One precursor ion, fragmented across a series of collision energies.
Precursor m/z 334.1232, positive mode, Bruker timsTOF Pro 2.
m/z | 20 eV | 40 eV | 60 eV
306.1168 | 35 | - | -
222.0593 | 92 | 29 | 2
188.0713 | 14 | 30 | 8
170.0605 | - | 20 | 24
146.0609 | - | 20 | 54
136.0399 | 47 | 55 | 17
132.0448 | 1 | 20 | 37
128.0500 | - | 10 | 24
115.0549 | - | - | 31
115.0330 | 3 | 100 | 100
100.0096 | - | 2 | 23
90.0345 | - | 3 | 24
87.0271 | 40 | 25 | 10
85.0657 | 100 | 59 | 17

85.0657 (C5H9O+) is most intense at low collision energy but is overtaken by 115.0330 (C4H7N2S+) at high collision energy.
- Which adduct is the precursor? [M+H]+
- Assign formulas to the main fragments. 188.0713 C11H10NO2+, 170.0605 C11H8NO+, 146.0609 C9H8NO+, 136.0399 C7H6NO2+, 132.0448 C8H6NO+, 128.0500 C9H6N+, 115.0549 C9H7+, 115.0330 C4H7N2S+
- Predicted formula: C16H19N3O3S
- Connectivity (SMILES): CCc1nnsc1C(=O)Nc1cccc(OCC2CCCO2)c1
